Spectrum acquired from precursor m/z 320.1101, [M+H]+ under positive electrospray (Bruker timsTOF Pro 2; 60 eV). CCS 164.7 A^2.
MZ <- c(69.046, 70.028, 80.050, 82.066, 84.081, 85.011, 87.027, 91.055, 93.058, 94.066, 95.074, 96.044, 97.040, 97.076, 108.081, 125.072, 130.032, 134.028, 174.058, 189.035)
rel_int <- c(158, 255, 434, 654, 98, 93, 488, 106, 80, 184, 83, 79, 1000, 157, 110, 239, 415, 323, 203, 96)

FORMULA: C12H21N3O3S2
SMILES: O=C(N1CCSCC1)N1CCC(N2CCCS2(=O)=O)C1
NAME: 2-[1-(thiomorpholine-4-carbonyl)pyrrolidin-3-yl]-1lambda6,2-thiazolidine-1,1-dione
